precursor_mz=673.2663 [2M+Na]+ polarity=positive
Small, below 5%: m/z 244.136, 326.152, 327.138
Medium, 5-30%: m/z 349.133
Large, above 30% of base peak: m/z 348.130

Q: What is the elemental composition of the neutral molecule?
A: C16H18F3N3O
Q: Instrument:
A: Bruker timsTOF Pro 2
Q: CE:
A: stepped 20/40/60 eV
Q: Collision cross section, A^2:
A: 246.3
